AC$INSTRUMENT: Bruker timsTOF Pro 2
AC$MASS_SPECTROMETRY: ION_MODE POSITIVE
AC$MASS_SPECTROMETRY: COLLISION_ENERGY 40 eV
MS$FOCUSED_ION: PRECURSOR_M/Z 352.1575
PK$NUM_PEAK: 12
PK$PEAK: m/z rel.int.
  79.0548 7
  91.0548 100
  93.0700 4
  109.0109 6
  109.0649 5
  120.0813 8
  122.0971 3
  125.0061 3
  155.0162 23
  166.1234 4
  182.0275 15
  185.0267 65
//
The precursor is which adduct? [M+H]+. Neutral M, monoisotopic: 351.1504. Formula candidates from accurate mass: C18H25NO4S (-0.6 ppm), C19H18FN5O (+2.0 ppm), C14H21N7O2S (+7.1 ppm), C12H23FN5O4P (+8.7 ppm); 54 CHNOPSFCl formulas within 10 ppm. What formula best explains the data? C18H25NO4S. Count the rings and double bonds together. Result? 7. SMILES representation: COCc1ccccc1S(=O)(=O)N1CC2(CCOCC2)C1C1CC1.
